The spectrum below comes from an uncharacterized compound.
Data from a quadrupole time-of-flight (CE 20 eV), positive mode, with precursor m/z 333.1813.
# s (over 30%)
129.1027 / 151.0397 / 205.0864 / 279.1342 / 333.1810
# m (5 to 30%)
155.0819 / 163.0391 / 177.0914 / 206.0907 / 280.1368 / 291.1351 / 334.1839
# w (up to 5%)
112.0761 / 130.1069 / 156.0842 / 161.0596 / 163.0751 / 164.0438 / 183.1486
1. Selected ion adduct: [M+H]+
2. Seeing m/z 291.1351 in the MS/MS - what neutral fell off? C3H6
3. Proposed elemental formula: C18H24N2O4
4. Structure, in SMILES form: c1cc(C(=O)N2CCC(CC(N)=O)C2)c(OCC2CC2)cc1OC
5. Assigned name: 2-{1-[2-(cyclopropylmethoxy)-4-methoxybenzoyl]pyrrolidin-3-yl}acetamide
